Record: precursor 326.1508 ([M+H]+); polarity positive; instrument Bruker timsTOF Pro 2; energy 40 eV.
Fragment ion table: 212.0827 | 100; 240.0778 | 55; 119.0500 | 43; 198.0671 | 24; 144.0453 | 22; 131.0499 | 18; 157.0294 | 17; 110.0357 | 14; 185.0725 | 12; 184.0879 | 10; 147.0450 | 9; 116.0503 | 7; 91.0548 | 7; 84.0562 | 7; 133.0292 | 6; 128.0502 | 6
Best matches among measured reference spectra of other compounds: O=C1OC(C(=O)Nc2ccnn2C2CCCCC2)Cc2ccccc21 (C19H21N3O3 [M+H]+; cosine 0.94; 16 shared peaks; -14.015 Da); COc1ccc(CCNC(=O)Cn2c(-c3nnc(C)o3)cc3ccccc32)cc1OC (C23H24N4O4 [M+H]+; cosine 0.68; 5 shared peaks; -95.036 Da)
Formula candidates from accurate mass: C10H21ClFN7O2 (+1.8 ppm), C15H26ClF2NS (-2.2 ppm), C18H19N3O3 (+2.7 ppm), C13H25FNO5P (-5.9 ppm); 38 CHNOPSFCl formulas within 10 ppm
Elemental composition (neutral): C18H19N3O3
Propose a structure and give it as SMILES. O=C1OC(C(=O)Nc2ccnn2C2CCCC2)Cc2ccccc21
Identity: N-(1-cyclopentyl-1H-pyrazol-5-yl)-1-oxo-3,4-dihydro-1H-2-benzopyran-3-carboxamide
